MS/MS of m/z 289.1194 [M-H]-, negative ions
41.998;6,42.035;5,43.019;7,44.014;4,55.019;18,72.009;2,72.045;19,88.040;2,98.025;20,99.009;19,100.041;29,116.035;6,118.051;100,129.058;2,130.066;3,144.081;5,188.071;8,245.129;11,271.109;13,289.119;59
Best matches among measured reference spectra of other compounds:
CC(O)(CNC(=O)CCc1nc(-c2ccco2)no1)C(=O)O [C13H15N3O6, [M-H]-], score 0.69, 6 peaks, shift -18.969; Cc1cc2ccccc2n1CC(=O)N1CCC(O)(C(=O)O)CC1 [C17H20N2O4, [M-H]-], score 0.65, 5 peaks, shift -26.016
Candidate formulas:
C15H18N2O4 (+0.1 ppm), C12H22ClF3O2 (+2.2 ppm), C11H22F3O3P (+2.8 ppm), C10H18F4N2O3 (+4.6 ppm); 15 CHNOPSFCl formulas within 5 ppm
Top-ranked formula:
C15H18N2O4
How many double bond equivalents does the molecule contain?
8
Assigned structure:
c12ccccc1n(CC(=O)NC(CCO)C(=O)O)c(C)c2
Which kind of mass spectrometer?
Orbitrap ID-X, MSn scans merged into one pseudo-MS2
Collision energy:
NCE 20/30/40/60 merged
